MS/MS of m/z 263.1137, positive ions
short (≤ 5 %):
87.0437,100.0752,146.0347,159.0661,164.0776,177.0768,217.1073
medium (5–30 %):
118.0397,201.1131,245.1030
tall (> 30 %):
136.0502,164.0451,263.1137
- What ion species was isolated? [M+H]+
- Candidate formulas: C10H16F2N4S (+0.2 ppm), C12H14N4O3 (-0.6 ppm), C9H18ClF3N2O (+1.7 ppm), C7H15ClN8O (+2.6 ppm), C7H14F4N4O2 (+4.3 ppm); 10 CHNOPSFCl formulas within 5 ppm
- From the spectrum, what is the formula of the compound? C12H14N4O3
- Which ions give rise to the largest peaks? 245.1030 C12H13N4O2+, 201.1131 C11H13N4+, 177.0768 C8H9N4O+, 118.0397 C6H4N3+
- Resolved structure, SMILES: CN(CCCC(=O)O)C(=O)c1ncnc2[nH]ccc12
- Instrument: Orbitrap ID-X
- Energy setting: 20% (normalized)
